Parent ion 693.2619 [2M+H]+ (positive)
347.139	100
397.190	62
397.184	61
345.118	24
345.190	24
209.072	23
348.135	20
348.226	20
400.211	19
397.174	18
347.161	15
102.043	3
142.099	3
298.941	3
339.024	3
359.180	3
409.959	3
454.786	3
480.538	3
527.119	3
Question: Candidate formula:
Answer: C14H20F2N4O2S
Question: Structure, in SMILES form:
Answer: O=C(CNC(=O)Nc1ncc(C2CCCCC2)s1)NCC(F)F
Question: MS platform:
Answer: Bruker timsTOF Pro 2
Question: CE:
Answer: 20 eV
Question: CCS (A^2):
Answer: 263.3
